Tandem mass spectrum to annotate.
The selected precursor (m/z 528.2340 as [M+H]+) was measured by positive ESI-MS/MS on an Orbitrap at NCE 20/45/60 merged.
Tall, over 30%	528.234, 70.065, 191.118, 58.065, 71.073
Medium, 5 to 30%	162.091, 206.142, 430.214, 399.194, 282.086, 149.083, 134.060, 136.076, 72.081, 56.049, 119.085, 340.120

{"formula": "C26H28F3N7O2", "name": "DCLK1-IN-1", "smiles": "c1(Nc2ccc(N3CCN(C)CC3)cc2OC)ncc2c(n1)N(C)c1ccccc1C(=O)N2CC(F)(F)F"}
